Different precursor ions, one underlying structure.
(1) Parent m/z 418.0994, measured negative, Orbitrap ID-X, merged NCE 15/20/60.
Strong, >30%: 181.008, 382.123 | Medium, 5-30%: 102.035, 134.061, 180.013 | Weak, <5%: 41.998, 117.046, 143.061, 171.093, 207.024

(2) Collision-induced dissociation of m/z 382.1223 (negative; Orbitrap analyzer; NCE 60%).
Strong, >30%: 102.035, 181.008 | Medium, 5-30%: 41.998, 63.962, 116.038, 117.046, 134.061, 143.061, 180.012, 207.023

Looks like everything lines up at 383.1300 from 418.0994 as [M+Cl]-, 383.1296 from 382.1223 as [M-H]- neutral.
Q: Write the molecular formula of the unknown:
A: C20H21N3O3S
Q: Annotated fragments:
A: from the [M+Cl]- precursor, 382.123 C20H20N3O3S-; 181.008 C7H5N2O2S-; 180.013 C8H6NO2S-; 134.061 C8H8NO-; 102.035 C7H4N-
Q: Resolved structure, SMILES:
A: Cc1ccc(C(=O)N2CCC(N=C3NS(=O)(=O)c4ccccc43)CC2)cc1
